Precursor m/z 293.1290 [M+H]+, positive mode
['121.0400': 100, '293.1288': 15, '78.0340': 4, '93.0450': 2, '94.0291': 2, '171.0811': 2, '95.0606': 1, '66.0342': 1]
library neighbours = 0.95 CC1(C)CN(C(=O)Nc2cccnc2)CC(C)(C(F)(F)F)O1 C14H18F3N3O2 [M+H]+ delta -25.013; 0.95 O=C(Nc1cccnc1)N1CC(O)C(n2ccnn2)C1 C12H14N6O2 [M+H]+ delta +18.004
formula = C18H16N2O2
fragments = 121.0400 C6H5N2O+; 78.0340 C5H4N+
smiles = c1ncccc1NC(=O)Cc1coc2cc3c(cc12)CCC3
name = 2-{5H,6H,7H-indeno[5,6-b]furan-3-yl}-N-(pyridin-3-yl)acetamide
instrument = Bruker timsTOF Pro 2
collision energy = stepped 20/40/60 eV
ccs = 177.0
